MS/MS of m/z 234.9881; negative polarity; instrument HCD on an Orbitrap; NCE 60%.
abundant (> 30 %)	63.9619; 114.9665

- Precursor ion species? [M-H]-
- Provide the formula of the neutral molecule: C8H6F2O4S
- Determine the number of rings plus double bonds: 5
- Name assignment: 3-difluoromethanesulfonylbenzoic acid
- Molecular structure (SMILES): O=C(O)c1cccc(S(=O)(=O)C(F)F)c1
